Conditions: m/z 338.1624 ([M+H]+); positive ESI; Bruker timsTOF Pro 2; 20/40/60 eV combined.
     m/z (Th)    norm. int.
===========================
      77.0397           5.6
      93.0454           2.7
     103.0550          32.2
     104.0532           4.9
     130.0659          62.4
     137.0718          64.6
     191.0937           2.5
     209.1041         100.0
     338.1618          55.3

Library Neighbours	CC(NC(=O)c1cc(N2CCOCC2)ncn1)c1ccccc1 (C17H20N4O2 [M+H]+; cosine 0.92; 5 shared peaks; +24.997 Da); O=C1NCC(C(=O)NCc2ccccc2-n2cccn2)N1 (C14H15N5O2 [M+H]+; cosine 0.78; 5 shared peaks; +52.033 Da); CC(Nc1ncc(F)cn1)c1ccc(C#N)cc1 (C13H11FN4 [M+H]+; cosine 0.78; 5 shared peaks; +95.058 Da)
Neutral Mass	337.1539
Formula	C18H19N5O2
Precursor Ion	C18H20N5O2+
Fragments	209.1041 C9H13N4O2+; 130.0659 C9H8N+; 103.0550 C8H7+; 77.0397 C6H5+
Rdbe	12
Smiles	CC(NC(=O)c1cc(N2CCOCC2)ncn1)c1ccc(C#N)cc1
Name	N-[1-(4-cyanophenyl)ethyl]-6-(morpholin-4-yl)pyrimidine-4-carboxamide
